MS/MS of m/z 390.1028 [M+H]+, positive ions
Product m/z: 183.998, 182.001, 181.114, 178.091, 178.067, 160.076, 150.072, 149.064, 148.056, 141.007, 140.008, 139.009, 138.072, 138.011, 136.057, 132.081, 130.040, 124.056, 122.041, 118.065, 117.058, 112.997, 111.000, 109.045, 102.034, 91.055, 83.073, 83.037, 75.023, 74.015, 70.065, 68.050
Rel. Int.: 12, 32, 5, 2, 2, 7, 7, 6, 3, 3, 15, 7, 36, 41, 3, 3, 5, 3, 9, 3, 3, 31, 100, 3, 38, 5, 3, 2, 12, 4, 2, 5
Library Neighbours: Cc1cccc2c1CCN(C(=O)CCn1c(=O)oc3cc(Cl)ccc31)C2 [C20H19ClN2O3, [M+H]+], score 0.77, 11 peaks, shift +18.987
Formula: C19H17ClFN3O3
Precursor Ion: C19H18ClFN3O3+
Fragments: 150.072 C9H9FN+, 138.072 C8H9FN+, 122.041 C7H5FN+, 102.034 C7H4N+, 75.023 C6H3+
Smiles: c1c(Cl)ccc2c1oc(=O)n2CC(=O)N1CCN(c2ccccc2F)CC1
Name: 6-chloro-3-{2-[4-(2-fluorophenyl)piperazin-1-yl]-2-oxoethyl}-2,3-dihydro-1,3-benzoxazol-2-one
Instrument: Bruker timsTOF Pro 2
Collision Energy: 60 eV
Ccs: 185.1
